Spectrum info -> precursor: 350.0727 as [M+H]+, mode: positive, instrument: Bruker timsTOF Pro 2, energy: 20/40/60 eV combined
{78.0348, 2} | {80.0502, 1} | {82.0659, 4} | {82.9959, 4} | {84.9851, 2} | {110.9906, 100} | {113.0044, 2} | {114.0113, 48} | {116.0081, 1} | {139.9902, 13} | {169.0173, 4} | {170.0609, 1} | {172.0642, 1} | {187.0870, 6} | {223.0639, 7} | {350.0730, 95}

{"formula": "C16H16ClN3O2S", "fragments": "223.0639 C11H12ClN2O+, 139.9902 C6H3ClNO+, 110.9906 C5H3OS+", "rdbe": "10", "groups": "amide, pyridine, piperidine, thiophene, aryl chloride", "smiles": "O=C(NC1CCN(C(=O)c2ccncc2Cl)CC1)c1ccsc1", "name": "N-[1-(3-chloropyridine-4-carbonyl)piperidin-4-yl]thiophene-3-carboxamide"}
